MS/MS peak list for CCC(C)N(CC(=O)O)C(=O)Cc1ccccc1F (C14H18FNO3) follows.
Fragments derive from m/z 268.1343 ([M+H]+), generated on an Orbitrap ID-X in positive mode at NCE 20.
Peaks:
76.0389 37 C2H6NO2+
86.0961 15 C5H12N+
109.0444 23 C7H6F+
132.1015 100 C6H14NO2+
212.0715 3 C10H11FNO3+
268.1349 2 C14H19FNO3+
